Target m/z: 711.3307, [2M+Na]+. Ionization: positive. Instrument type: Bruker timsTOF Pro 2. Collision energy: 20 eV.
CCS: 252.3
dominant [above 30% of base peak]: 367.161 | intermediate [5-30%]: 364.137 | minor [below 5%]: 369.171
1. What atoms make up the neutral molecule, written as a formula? C17H23F3N2O2
